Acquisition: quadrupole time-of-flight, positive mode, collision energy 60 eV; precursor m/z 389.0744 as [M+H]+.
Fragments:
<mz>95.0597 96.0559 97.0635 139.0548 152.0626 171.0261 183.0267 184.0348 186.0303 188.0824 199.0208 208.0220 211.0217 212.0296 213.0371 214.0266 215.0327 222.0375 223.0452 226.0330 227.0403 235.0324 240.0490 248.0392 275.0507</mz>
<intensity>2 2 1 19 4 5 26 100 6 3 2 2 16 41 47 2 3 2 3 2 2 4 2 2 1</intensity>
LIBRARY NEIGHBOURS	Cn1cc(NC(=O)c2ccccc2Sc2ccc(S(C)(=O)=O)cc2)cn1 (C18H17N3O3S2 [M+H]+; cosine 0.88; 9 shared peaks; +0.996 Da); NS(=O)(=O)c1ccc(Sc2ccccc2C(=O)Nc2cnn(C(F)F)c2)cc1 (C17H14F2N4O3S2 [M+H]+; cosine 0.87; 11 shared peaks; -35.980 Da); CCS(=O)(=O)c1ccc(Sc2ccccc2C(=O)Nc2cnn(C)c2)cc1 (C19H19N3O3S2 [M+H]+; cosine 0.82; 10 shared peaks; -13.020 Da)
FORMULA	C17H16N4O3S2
FRAGMENTS	213.0371 C13H9OS+; 184.0348 C12H8S+; 183.0267 C12H7S+
RDBE	12
GROUPS	amide, sulfonamide, benzene ring, pyrazole
SMILES	Cn1ccc(NC(=O)c2ccccc2Sc2ccc(S(N)(=O)=O)cc2)n1
